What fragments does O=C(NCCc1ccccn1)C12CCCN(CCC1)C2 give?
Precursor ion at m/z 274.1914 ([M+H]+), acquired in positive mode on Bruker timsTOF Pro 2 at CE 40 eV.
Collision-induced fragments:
[94.066 : 14 C6H8N+, 96.082 : 7 C6H10N+, 106.066 : 45 C7H8N+, 110.097 : 32 C7H12N+, 124.113 : 100 C8H14N+, 135.093 : 70 C8H11N2+, 181.134 : 71 C10H17N2O+, 274.192 : 9 C16H24N3O+]
Ion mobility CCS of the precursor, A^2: 168.7
